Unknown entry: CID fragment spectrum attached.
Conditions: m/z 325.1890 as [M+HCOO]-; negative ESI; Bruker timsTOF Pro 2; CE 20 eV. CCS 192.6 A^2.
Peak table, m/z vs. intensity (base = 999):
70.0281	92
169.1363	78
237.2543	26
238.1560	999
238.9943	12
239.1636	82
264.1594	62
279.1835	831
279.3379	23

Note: [M+HCOO]- assumed; M = 325.1890 - 44.9982 = 280.1908 Da.
Accurate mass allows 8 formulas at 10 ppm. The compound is C14H24N4O2 (+3.1 ppm, 5 rings plus double bonds).
Given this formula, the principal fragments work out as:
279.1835 C14H23N4O2-, loss of formic acid from the adduct (CH2O2)
238.1560 C12H20N3O2-, loss of C3H5NO2
169.1363 C9H17N2O-, loss of C6H8N2O3
70.0281 C3H4NO-, loss of C12H21N3O3
Fragments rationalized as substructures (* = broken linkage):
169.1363 *C(=O)NCC1CCCN1CCC
Structure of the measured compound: 1-(3,5-dimethyl-1,2-oxazol-4-yl)-3-{[(2S)-1-propylpyrrolidin-2-yl]methyl}urea, C14H24N4O2, CCCN1CCCC1CNC(=O)Nc1c(C)noc1C.
Stereoisomers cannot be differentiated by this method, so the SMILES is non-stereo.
